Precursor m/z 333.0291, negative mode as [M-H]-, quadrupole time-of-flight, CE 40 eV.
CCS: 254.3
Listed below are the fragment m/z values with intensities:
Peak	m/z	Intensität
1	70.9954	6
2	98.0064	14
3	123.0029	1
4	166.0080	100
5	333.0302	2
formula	C14H11FN4OS2
smiles	Cc1ncsc1C(=O)Nc1nnc(Cc2cccc(F)c2)s1
